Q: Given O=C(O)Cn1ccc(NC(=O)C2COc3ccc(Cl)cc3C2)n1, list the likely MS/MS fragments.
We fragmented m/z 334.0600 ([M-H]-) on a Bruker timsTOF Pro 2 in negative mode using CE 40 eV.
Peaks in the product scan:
Ion m/z,Int.,annotation
153.0126,0.02,C8H6ClO-
167.0268,1.00,C9H8ClO-
180.0218,0.09,C9H7ClNO-
181.0059,0.02,C9H6ClO2-
192.0220,0.02,C10H7ClNO-
210.0320,0.08,C10H9ClNO2-
